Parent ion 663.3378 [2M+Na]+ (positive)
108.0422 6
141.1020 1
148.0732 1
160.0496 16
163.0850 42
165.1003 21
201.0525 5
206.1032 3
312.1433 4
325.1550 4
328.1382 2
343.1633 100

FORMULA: C17H24N2O4
FRAGMENTS: 343.1633 C17H24N2NaO4+; 165.1003 C7H14N2NaO+; 163.0850 C7H12N2NaO+
SMILES: O=C(NC)C1CCN(C(=O)COc2ccc(C)cc2OC)CC1
INSTRUMENT: Bruker timsTOF Pro 2
COLLISION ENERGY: 60 eV
CCS: 253.8
